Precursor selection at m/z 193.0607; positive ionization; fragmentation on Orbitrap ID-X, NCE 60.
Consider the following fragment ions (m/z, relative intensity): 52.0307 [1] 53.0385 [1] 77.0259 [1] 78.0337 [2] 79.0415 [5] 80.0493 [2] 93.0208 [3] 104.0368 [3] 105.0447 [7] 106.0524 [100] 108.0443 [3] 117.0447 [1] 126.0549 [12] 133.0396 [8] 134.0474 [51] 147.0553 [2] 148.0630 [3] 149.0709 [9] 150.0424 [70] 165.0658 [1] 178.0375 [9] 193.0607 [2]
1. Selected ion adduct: [M+H]+
2. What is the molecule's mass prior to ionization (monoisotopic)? 192.0535
3. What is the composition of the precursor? C9H9N2O3+
4. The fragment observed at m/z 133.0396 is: C7H5N2O+
5. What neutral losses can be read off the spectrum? CH3 (a methyl radical) to 178.0375; CO2 (carbon dioxide) to 149.0709
6. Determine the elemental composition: C9H8N2O3
7. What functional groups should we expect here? carboxylic acid; methoxy; pyridine; imidazole
8. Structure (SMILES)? COc1ccn2c(C(=O)O)cnc2c1
9. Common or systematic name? 7-METHOXYIMIDAZO[1,2-A]PYRIDINE-3-CARBOXYLIC ACID
